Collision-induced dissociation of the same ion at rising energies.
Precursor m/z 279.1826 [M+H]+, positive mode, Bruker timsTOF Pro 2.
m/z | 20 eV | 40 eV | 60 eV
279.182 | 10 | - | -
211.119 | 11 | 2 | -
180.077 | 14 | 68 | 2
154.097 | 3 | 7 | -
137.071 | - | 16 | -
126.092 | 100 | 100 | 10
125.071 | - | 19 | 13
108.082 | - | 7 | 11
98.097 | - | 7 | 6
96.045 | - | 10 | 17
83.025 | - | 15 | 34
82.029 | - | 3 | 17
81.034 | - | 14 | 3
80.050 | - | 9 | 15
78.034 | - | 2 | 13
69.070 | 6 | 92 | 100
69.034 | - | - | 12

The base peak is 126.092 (C7H12NO+) when the collision energy is low and 69.070 (C5H9+) when it is high.
Fragments	211.119 C9H15N4O2+; 180.077 C8H10N3O2+; 137.071 C7H9N2O+; 126.092 C7H12NO+; 125.071 C6H9N2O+; 108.082 C7H10N+; 96.045 C5H6NO+; 83.025 C3H3N2O+
Formula	C14H22N4O2
Smiles	Cc1noc(C2CCN(C(=O)N(C)C3CCCC3)C2)n1
